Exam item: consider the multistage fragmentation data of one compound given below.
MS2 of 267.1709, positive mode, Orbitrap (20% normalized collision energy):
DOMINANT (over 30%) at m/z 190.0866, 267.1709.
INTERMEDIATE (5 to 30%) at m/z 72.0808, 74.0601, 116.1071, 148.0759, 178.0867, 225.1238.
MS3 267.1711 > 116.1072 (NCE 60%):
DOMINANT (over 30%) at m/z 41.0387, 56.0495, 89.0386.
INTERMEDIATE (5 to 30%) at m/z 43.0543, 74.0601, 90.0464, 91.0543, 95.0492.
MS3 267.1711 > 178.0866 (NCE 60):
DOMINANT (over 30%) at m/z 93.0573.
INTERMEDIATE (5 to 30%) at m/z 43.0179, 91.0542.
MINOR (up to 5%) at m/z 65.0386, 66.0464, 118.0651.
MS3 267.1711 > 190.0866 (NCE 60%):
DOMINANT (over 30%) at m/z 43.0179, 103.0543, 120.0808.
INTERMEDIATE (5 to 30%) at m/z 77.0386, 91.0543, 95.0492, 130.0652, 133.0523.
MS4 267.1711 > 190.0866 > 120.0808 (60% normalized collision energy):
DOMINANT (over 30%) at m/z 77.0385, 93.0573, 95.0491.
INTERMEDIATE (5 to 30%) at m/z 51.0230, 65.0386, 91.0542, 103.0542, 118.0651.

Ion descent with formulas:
C14H23N2O3+ -(C8H9NO2)-> C6H14NO+
C14H23N2O3+ -(C4H11NO)-> C10H12NO2+
C14H23N2O3+ -(C3H11NO)-> C11H12NO2+ -(C3H2O2)-> C8H10N+
Adduct: [M+H]+
Formula: C14H22N2O3
Class: Benzene and substituted derivatives / Anilides
Smiles: CC(=O)Nc1ccc(OCC(O)CNC(C)C)cc1
Name: practolol
